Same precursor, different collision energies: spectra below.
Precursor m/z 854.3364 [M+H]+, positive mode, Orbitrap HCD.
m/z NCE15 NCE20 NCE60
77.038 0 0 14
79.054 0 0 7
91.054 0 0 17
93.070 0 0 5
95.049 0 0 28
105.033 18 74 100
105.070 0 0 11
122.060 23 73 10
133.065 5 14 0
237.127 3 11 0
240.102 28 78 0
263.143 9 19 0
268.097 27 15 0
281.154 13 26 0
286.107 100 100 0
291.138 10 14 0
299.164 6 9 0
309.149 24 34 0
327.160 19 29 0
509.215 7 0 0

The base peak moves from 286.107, C16H16NO4+, at the lowest energy to 105.033, C7H5O+, at the highest.
1. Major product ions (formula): 286.107 C16H16NO4+; 268.097 C16H14NO3+; 240.102 C15H14NO2+; 122.060 C7H8NO+; 105.033 C7H5O+; 95.049 C6H7O+; 91.054 C7H7+; 77.038 C6H5+
2. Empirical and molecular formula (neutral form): C47H51NO14
3. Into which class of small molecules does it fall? Diterpenoids
4. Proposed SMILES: CC(=O)OC1C(=O)C2(C)C(O)CC3OCC3(OC(C)=O)C2C(OC(=O)c2ccccc2)C2(O)CC(OC(=O)C(O)C(NC(=O)c3ccccc3)c3ccccc3)C(C)=C1C2(C)C
5. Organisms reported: Taxus cuspidata, Taxus baccata, Taxus brevifolia and others
